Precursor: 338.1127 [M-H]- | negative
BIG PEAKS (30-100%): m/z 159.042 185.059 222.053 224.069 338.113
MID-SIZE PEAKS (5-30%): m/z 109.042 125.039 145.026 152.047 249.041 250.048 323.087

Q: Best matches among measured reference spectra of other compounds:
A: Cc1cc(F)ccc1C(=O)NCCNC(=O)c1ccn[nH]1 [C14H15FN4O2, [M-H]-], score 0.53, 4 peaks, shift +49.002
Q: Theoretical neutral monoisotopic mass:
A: 339.1195
Q: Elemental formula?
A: C16H16F3N3O2
Q: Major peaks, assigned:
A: 323.087 C15H12F3N3O2-, 224.069 C12H9F3N-, 222.053 C12H7F3N-, 185.059 C10H8F3-, 159.042 C8H6F3-, 152.047 C6H6N3O2-, 145.026 C7H4F3-, 125.039 C10H5-
Q: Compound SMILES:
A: Cn1nc(C(=O)N2CC(Cc3cccc(C(F)(F)F)c3)C2)cc1O
Q: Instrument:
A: Bruker timsTOF Pro 2
Q: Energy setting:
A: 40 eV
Q: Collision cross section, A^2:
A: 188.3
